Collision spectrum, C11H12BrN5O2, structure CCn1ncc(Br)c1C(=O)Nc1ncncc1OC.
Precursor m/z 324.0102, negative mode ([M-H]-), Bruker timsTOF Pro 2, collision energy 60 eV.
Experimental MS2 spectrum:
[[78.9187,1.00] = Br-; [116.9217,0.20]; [136.0150,0.02] = C5H2N3O2-; [144.9412,0.59] = C3H2BrN2-; [145.9614,0.04]]
